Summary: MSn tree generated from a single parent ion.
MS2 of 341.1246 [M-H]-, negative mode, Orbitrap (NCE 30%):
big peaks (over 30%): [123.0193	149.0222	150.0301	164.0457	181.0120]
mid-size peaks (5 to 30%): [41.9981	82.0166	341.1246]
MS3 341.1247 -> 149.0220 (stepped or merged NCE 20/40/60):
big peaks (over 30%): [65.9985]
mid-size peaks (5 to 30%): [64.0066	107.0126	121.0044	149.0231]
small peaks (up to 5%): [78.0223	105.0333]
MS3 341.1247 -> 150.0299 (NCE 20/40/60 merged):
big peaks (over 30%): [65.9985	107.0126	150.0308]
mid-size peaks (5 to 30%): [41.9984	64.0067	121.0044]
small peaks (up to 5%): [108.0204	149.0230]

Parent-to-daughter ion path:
C17H17N4O4- -(C11H14NO2)-> C6H3N3O2-
C17H17N4O4- -(C11H13NO2)-> C6H4N3O2-
FORMULA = C17H18N4O4
SMILES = CCOc1ccc(CNC(=O)Cn2cnc3onc(C)c3c2=O)cc1
NAME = N-[(4-ETHOXYPHENYL)METHYL]-2-{3-METHYL-4-OXO-4H,5H-[1,2]OXAZOLO[5,4-D]PYRIMIDIN-5-YL}ACETAMIDE
